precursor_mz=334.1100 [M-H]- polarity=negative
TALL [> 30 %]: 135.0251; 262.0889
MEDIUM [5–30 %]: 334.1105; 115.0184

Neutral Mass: 335.1169
Candidate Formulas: C17H18FNO5 (+1.1 ppm), C17H21NO4S (-5.5 ppm), C10H21N7O2S2 (-7.6 ppm); 66 CHNOPSFCl formulas within 10 ppm
Formula: C17H18FNO5
Precursor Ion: C17H17FNO5-
Smiles: O=C(O)CCN(C(=O)c1cc2cc(F)ccc2o1)C1CCOCC1
Instrument: Bruker timsTOF Pro 2
Collision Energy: 20/40/60 eV combined
Ccs: 183.4
